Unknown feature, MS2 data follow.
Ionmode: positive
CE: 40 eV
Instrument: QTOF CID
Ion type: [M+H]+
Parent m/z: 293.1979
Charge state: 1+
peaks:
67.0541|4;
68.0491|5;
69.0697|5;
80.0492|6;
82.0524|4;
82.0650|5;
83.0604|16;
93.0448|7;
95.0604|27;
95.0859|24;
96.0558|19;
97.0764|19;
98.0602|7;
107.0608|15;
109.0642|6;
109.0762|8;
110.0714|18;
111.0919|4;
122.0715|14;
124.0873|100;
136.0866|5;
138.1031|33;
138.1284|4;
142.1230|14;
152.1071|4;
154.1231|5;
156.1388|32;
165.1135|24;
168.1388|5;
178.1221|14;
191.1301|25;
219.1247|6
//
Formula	C15H24N4O2
Smiles	Cn1cc(N2CCN(CC3CCC(C)(C)O3)CC2=O)cn1
